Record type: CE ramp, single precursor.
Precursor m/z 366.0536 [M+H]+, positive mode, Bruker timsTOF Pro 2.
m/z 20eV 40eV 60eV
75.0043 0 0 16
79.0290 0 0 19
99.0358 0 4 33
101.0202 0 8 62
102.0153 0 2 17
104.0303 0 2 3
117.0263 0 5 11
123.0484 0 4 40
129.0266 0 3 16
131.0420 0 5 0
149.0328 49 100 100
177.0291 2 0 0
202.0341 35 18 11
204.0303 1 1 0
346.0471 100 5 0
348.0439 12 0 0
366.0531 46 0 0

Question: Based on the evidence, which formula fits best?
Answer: C13H11F4N3O3S
Question: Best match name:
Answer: N-(2-fluoro-5-methanesulfonylphenyl)-2-[3-(trifluoromethyl)-1H-pyrazol-1-yl]acetamide
Question: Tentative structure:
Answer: CS(=O)(=O)c1ccc(F)c(NC(=O)Cn2ccc(C(F)(F)F)n2)c1
